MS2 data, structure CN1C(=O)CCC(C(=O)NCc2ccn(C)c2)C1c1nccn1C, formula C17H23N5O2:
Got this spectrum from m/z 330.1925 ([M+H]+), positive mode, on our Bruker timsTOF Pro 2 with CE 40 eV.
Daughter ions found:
"MZ","INTENSITY","Ion"
"93.058","27","C6H7N+"
"94.066","999","C6H8N+"
"121.076","76","C7H9N2+"
"124.088","25","C6H10N3+"
"135.092","87","C8H11N2+"
"163.087","261","C9H11N2O+"
"194.130","41","C10H16N3O+"
"220.109","39","C11H14N3O2+"
Ion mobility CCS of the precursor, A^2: 181.5
